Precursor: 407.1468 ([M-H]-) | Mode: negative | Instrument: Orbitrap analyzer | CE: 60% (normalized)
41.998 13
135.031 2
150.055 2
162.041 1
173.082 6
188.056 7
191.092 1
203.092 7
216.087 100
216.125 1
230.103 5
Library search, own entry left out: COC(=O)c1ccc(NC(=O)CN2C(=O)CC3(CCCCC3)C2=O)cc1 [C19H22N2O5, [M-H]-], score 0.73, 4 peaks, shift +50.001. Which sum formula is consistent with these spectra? C20H20N6O4. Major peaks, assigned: 41.998 CNO-. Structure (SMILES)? COC(=O)c1ccc(NC(=O)Cn2cnc3nc(N4CCCC4)ncc3c2=O)cc1.
